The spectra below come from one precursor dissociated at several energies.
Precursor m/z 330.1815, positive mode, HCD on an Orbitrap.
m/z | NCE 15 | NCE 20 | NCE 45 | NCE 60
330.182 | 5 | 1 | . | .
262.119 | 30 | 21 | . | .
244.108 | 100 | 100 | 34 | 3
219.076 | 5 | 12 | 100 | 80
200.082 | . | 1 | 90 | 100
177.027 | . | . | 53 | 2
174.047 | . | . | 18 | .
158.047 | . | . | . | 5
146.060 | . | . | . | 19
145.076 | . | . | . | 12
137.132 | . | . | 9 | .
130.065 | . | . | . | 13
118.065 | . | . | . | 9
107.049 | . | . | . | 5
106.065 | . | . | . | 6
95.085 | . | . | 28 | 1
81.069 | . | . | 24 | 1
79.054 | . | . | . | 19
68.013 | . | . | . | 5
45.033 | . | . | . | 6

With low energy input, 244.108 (C13H14N3O2+) is the prominent product ion; with high energy input, 200.082 (C11H10N3O+) is.
adduct: [M+H]+
fragments: 262.119 C13H16N3O3+, 244.108 C13H14N3O2+, 219.076 C11H11N2O3+, 200.082 C11H10N3O+, 145.076 C9H9N2+, 95.085 C7H11+, 81.069 C6H9+, 79.054 C6H7+
formula: C18H23N3O3
smiles: CCC1(C)COCCN1C(=O)c1cc(=O)n(-c2ccc(C)cc2)[nH]1
